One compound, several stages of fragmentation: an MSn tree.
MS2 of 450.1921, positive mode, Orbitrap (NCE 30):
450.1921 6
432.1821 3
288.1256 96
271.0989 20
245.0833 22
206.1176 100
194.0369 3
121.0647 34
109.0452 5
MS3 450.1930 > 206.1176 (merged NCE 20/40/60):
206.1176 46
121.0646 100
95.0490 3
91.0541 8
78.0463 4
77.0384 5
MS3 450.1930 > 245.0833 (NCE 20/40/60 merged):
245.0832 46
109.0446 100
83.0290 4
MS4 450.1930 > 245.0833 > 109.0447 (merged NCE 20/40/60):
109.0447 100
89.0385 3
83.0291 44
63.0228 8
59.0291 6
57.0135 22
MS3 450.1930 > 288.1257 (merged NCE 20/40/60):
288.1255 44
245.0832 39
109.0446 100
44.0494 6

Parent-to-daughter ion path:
C24H25FN5O3+ -(C12H9FN4O)-> C12H16NO2+
C24H25FN5O3+ -(C12H15NO2)-> C12H10FN4O+ -(C5H4N4O)-> C7H6F+
C24H25FN5O3+ -(C10H10O2)-> C14H15FN5O+
Question: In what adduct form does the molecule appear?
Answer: [M+H]+
Question: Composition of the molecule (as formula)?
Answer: C24H24FN5O3
Question: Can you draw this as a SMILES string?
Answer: COc1ccc(CCC(=O)NCCn2ncc3c(=O)n(Cc4ccccc4F)cnc32)cc1
